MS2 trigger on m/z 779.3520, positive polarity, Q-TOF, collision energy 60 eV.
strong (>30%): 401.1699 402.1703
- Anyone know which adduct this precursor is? [2M+Na]+
- What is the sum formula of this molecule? C19H27ClN4O2
- Which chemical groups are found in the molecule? tertiary amine; aniline nitrogen; urea; benzene ring; morpholine; pyrrolidine; aryl chloride
- What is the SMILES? O=C(NC1CCN(c2ccc(Cl)cc2)C1)N1CCC(N2CCOCC2)C1
